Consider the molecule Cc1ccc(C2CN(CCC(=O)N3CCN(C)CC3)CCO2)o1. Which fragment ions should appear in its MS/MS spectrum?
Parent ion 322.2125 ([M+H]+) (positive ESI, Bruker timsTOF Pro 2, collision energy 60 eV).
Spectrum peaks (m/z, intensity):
79.055 <8>(C6H7+) 81.070 <7>(C6H9+) 91.055 <7>(C7H7+) 93.057 <10>(C6H7N+) 94.066 <8>(C6H8N+) 95.050 <100>(C6H7O+) 101.108 <6>(C5H13N2+) 108.057 <9> 109.065 <27>(C7H9O+) 117.058 <6>(C8H7N+) 118.065 <7>(C8H8N+) 127.087 <9>(C6H11N2O+)
Collision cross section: 185.4
